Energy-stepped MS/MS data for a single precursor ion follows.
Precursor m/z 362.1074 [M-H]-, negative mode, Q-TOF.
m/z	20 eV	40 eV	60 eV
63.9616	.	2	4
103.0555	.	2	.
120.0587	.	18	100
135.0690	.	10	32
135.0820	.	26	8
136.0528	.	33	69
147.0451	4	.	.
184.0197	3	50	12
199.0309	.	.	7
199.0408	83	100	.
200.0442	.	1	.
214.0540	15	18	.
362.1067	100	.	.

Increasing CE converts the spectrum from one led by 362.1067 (C18H20NO5S-) to one led by 120.0587 (C8H8O-).
Fragments	214.0540 C9H12NO3S-, 135.0820 C9H11O-, 135.0690 C8H9NO-, 120.0587 C8H8O-
Formula	C18H21NO5S
Name	(2R)-2-(4-methoxy-3,5-dimethylbenzenesulfonamido)-3-phenylpropanoic acid
Smiles	COc1c(C)cc(S(=O)(=O)NC(Cc2ccccc2)C(=O)O)cc1C
